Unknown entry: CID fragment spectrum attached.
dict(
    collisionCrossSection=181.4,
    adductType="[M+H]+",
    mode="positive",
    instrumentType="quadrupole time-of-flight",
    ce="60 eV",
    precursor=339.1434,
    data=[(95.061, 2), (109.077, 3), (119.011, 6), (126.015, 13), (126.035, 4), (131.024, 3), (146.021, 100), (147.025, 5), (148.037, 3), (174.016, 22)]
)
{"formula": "C16H17F3N4O", "smiles": "Cn1nccc1C1CCN(C(=O)c2cnccc2C(F)(F)F)CC1"}
